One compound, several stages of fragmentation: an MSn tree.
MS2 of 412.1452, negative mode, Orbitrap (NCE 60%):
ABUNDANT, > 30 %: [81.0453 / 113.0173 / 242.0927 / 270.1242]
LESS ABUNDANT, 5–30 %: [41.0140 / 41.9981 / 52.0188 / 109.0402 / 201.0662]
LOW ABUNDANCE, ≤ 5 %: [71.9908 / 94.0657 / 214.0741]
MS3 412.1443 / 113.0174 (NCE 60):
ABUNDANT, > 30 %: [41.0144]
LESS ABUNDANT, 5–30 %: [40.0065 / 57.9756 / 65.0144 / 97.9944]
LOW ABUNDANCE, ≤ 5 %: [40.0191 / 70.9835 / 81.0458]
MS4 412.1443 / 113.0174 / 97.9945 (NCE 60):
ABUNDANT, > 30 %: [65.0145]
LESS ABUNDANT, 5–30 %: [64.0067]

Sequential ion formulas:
C20H22N5O3S-, minus C16H17N3O3 gives C4H5N2S-, minus CH3 gives C3H2N2S-
Identify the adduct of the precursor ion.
[M-H]-
Formula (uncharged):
C20H23N5O3S
Write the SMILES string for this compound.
c1cccc(CN2C(=O)NC3(CCN(CC(=O)Nc4nc(C)cs4)CC3)C2=O)c1
